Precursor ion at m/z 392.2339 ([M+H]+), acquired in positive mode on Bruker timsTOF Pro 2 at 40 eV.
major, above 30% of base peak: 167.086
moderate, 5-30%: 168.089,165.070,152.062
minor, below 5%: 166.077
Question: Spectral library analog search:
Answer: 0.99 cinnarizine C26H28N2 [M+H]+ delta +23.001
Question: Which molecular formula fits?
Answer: C24H29N3O2
Question: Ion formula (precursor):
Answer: C24H30N3O2+
Question: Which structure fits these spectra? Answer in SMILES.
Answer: c1cccc(C(OCC(O)CN2CCC(c3ccn[nH]3)CC2)c2ccccc2)c1
